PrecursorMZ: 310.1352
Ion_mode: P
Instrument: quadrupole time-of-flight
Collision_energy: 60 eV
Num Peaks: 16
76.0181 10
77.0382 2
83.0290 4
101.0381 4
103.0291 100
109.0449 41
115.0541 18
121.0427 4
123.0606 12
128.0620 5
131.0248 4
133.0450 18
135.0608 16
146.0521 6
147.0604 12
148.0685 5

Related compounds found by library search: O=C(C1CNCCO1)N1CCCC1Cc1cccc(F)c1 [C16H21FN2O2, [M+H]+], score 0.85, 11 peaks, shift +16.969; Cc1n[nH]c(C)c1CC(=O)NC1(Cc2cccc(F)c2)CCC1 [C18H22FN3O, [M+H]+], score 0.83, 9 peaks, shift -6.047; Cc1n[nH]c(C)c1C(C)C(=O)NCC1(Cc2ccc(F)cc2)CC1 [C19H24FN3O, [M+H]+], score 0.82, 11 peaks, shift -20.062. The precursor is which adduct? [M+H]+. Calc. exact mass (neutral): 309.1277. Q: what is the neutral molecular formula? C18H16FN3O. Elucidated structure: CC1CCN(C(=O)c2ccc(C#N)cn2)C1c1cccc(F)c1.
